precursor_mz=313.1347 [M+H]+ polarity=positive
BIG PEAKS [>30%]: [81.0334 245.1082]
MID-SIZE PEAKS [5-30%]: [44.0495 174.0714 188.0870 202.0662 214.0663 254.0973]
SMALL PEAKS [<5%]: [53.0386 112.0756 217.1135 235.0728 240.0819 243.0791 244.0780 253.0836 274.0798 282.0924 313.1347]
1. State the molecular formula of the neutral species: C18H17FN2O2
2. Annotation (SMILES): c1(-n2cccc2CC(=O)N(C)Cc2ccco2)ccc(F)cc1
3. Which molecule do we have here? 2-[1-(4-FLUOROPHENYL)-1H-PYRROL-2-YL]-N-[(FURAN-2-YL)METHYL]-N-METHYLACETAMIDE
4. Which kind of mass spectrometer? Orbitrap ID-X
5. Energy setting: 20% (normalized)
